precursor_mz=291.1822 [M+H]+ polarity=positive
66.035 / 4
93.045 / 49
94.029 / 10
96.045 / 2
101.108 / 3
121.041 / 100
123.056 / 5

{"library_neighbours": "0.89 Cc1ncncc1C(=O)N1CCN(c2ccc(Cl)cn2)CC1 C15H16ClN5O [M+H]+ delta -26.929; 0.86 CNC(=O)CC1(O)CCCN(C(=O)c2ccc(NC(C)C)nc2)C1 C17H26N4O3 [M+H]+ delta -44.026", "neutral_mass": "290.1743", "formula": "C15H22N4O2", "fragments": "123.056 C6H7N2O+; 121.041 C6H5N2O+; 101.108 C5H13N2+; 93.045 C5H5N2+; 66.035 C4H4N+", "smiles": "Cc1ncncc1C(=O)N1CCCN(C(=O)C(C)C)CC1", "instrument": "Bruker timsTOF Pro 2", "collision_energy": "60 eV", "ccs": "167.4"}
